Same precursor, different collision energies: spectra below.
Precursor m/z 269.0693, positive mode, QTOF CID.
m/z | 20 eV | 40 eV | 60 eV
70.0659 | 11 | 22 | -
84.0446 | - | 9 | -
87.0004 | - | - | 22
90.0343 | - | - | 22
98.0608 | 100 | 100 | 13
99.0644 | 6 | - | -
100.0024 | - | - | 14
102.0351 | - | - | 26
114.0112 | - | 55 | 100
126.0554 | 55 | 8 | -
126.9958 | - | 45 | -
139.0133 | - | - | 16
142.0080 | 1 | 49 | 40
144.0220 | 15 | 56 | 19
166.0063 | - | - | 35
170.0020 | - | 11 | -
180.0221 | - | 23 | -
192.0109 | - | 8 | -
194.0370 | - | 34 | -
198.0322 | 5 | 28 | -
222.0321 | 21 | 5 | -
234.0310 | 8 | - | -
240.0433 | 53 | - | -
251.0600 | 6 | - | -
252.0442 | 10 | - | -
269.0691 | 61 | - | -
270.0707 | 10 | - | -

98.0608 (C5H8NO+) dominates at low energy and 114.0112 (C5H5ClN+) at high energy.
{"adduct": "[M+H]+", "fragments": "240.0433 C11H11ClNO3+; 222.0321 C11H9ClNO2+; 198.0322 C9H9ClNO2+; 194.0370 C10H9ClNO+; 180.0221 C9H7ClNO+; 170.0020 C7H5ClNO2+; 166.0063 C8H5ClNO+; 144.0220 C6H7ClNO+", "formula": "C12H13ClN2O3", "smiles": "C(=O)(Nc1cc(Cl)ccc1O)C1CCC(=O)NC1"}
